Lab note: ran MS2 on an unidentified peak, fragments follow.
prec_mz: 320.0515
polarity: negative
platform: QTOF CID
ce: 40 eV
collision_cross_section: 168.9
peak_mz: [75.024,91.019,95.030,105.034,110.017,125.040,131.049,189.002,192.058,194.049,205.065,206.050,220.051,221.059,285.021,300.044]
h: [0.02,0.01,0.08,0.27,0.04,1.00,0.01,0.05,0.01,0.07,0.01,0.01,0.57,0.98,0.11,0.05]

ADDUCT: [M-H]-
NEUTRAL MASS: 321.0583
PRECURSOR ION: C14H11FN3O3S-
FRAGMENTS: 300.044 C14H10N3O3S-; 285.021 C13H7N3O3S-; 125.040 C7H6FO-; 105.034 C7H5O-; 95.030 C6H4F-
NEUTRAL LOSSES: FH (hydrogen fluoride) to 300.044
FORMULA: C14H12FN3O3S
RDBE: 10
GROUPS: methoxy, aniline nitrogen, sulfonamide, benzene ring, imidazole, aryl fluoride
SMILES: COc1ccc(S(=O)(=O)Nc2cccc3[nH]cnc23)c(F)c1
